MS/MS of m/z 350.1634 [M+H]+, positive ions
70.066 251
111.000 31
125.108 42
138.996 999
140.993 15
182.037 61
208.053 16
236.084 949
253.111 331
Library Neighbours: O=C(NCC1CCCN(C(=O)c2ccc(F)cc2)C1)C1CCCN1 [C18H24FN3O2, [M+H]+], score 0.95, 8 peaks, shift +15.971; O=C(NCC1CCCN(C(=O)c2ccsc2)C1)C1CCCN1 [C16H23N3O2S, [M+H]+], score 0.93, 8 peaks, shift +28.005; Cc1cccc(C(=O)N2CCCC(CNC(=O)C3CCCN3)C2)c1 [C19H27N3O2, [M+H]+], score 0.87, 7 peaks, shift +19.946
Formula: C18H24ClN3O2
Smiles: O=C(NCC1CCCN(C(=O)c2cccc(Cl)c2)C1)C1CCCN1
Name: N-{[1-(3-chlorobenzoyl)piperidin-3-yl]methyl}pyrrolidine-2-carboxamide
Instrument: Bruker timsTOF Pro 2
Collision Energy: 40 eV
Ccs: 181.1
